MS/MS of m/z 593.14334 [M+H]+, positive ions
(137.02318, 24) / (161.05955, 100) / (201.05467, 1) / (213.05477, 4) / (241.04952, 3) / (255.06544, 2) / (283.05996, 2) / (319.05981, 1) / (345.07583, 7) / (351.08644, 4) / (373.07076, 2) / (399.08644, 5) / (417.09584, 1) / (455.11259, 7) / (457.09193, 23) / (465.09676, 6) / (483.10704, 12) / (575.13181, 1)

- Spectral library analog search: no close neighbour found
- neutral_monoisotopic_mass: 592.1369
- Neutral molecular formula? C34H24O10
- Fragment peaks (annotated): 483.10704 C28H19O8+; 457.09193 C26H17O8+; 345.07583 C21H13O5+; 161.05955 C10H9O2+; 137.02318 C7H5O3+
- What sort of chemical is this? Phenylpropanoids and polyketides > 2-arylbenzofuran flavonoids
- Which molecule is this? Mulberrofuran q
- Report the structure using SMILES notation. CC12CC(c3ccc(O)cc3O1)C13OC1(c1ccc(O)cc1O)Oc1cc(-c4cc5ccc(O)cc5o4)cc(O)c1C3C2=O
- Note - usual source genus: Morus
- Instrument: Orbitrap ID-X
- CE: NCE 30%
